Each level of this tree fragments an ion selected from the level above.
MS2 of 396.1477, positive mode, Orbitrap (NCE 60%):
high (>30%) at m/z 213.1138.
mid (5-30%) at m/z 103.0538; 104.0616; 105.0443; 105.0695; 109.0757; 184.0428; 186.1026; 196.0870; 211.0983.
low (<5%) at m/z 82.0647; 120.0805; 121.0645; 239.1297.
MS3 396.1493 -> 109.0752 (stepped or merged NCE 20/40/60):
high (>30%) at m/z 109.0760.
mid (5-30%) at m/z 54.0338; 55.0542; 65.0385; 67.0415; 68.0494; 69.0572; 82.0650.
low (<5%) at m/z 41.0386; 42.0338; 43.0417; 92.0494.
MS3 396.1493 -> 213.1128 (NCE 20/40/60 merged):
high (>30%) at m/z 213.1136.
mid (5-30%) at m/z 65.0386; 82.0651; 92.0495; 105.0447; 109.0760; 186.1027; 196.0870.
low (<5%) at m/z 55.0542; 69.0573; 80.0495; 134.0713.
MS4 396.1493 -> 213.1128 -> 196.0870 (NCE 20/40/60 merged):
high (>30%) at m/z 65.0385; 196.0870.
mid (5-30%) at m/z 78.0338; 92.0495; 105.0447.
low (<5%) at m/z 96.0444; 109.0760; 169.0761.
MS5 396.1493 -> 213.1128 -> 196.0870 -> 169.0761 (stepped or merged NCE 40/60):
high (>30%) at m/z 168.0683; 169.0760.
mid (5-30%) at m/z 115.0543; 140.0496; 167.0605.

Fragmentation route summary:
C20H22N5O2S+ -(C8H9NO2S)-> C12H13N4+ -(H3N)-> C12H10N3+ -(CHN)-> C11H9N2+
adduct: [M+H]+
formula: C20H21N5O2S
smiles: CC(Nc1nc(-c2cccnc2)nc2c1CCC2)c1cccc(S(N)(=O)=O)c1
